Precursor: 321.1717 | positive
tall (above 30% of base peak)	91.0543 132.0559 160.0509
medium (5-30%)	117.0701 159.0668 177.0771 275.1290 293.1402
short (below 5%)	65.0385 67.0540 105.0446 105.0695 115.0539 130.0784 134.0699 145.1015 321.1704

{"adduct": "[M+H]+", "candidate_formulas": "C19H20N4O (+2.2 ppm), C9H18F2N10O (+3.5 ppm), C11H24F4N4S (-4.2 ppm), C13H22F2N4O3 (-4.9 ppm), C17H30Cl2O (-9.2 ppm); 30 CHNOPSFCl formulas within 10 ppm", "formula": "C19H20N4O", "fragments": "275.1290 C17H15N4+; 160.0509 C8H6N3O+; 159.0668 C8H7N4+; 132.0559 C7H6N3+; 91.0543 C7H7+", "groups": "amide; benzene ring; pyridine; imidazole", "smiles": "c1(C2(CNC(=O)c3ccnc4[nH]c(C)nc34)CCC2)ccccc1", "instrument": "Bruker timsTOF Pro 2", "collision_energy": "40 eV", "ccs": "182.1"}
